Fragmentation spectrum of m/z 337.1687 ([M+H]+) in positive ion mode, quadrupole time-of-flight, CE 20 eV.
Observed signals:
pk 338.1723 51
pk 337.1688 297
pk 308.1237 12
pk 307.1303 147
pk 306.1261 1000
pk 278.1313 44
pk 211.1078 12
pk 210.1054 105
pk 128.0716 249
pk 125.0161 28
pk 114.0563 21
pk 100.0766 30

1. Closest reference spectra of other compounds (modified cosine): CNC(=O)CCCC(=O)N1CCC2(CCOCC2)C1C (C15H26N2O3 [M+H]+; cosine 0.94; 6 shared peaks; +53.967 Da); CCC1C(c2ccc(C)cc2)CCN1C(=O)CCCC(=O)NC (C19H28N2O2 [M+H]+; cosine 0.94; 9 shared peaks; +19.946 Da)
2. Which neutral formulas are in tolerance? C15H28O6S (+2.3 ppm), C18H25ClN2O2 (+2.9 ppm), C19H20N4O2 (+8.3 ppm), C23H25Cl (-9.1 ppm); 43 CHNOPSFCl formulas within 10 ppm
3. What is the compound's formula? C18H25ClN2O2
4. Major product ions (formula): 306.1261 C17H21ClNO2+, 278.1313 C16H21ClNO+, 210.1054 C12H17ClN+, 128.0716 C6H10NO2+, 100.0766 C5H10NO+
5. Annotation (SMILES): C1CCCCN(C(=O)CCCC(=O)NC)C1c1ccc(Cl)cc1
